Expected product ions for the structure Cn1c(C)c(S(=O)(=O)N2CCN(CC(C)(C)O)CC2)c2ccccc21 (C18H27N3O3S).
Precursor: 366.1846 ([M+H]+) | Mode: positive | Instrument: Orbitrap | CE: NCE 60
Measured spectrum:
High	160.076
Mid	98.096 [C6H12N+], 99.091 [C5H11N2+], 144.081 [C10H10N+]
Low	56.049 [C3H6N+], 58.065 [C3H8N+], 83.060 [C4H7N2+], 117.070, 143.073 [C10H9N+], 145.089 [C10H11N+]
